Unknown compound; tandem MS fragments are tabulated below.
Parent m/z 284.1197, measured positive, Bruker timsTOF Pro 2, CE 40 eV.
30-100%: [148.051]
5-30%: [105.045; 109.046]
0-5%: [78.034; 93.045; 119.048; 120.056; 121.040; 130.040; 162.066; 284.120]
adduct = [M+H]+
formula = C16H14FN3O
smiles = O=c1c2ccncc2ncn1CCCc1cccc(F)c1
